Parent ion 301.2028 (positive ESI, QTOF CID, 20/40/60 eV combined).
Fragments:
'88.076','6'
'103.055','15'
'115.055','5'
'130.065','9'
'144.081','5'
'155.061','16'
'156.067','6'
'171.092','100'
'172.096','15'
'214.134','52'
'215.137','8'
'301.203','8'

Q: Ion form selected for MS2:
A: [M+H]+
Q: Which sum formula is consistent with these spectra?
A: C17H24N4O
Q: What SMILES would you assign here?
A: CC(CC(=O)N(C)C)NCc1cccc(-c2cnn(C)c2)c1
